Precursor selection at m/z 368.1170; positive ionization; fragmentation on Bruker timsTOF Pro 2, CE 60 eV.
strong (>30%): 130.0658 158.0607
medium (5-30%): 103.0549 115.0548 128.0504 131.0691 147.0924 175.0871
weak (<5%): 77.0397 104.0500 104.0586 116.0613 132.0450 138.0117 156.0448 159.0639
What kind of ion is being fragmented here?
[M+H]+
What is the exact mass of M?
367.1088
For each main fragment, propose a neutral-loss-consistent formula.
175.0871 C10H11N2O+; 158.0607 C10H8NO+; 147.0924 C9H11N2+; 130.0658 C9H8N+; 128.0504 C9H6N+
Can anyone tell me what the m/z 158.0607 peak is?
C10H8NO+
Any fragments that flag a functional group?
77.0397 = phenyl
Neutral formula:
C20H18ClN3O2
Index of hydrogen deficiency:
13
Groups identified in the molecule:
lactam; tertiary amine; benzene ring; pyridine; piperazine; aryl chloride
Any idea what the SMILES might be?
O=C1NCCN(Cc2cc3ccccc3[nH]c2=O)C1c1ccccc1Cl
What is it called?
3-{[2-(2-chlorophenyl)-3-oxopiperazin-1-yl]methyl}-1,2-dihydroquinolin-2-one
